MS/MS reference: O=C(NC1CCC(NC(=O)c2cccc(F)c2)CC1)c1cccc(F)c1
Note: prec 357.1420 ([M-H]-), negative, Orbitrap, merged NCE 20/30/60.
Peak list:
strong (>30%): 41.998 [CNO-] 138.035 357.139
medium (5-30%): 218.098 [C13H13FNO-]
